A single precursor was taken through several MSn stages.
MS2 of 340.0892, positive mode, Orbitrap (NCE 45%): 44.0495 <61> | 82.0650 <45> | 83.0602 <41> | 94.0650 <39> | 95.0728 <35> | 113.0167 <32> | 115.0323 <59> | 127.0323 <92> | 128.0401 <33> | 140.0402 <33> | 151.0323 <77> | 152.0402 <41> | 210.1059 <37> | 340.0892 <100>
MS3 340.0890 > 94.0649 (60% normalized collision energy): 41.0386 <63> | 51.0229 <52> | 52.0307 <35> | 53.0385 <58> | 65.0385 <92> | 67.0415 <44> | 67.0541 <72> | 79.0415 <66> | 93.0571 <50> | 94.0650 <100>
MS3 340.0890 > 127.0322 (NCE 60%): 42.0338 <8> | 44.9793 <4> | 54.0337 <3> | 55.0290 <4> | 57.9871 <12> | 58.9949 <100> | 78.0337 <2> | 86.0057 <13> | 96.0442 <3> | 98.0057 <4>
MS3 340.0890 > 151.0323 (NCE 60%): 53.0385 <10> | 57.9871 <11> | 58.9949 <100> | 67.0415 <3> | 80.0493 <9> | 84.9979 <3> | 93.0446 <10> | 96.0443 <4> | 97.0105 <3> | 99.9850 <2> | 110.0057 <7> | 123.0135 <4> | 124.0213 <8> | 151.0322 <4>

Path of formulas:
C13H18N5O2S2+ -(C7H10N4O2S2)-> C6H8N+
C13H18N5O2S2+ -(C8H11N3O2S)-> C5H7N2S+
C13H18N5O2S2+ -(C6H11N3O2S)-> C7H7N2S+
{"adduct": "[M+H]+", "formula": "C13H17N5O2S2", "smiles": "Cn1ccnc1S(=O)(=O)N1CC2CN(c3nccs3)CC2C1", "name": "2-{5-[(1-methyl-1H-imidazol-2-yl)sulfonyl]-octahydropyrrolo[3,4-c]pyrrol-2-yl}-1,3-thiazole"}
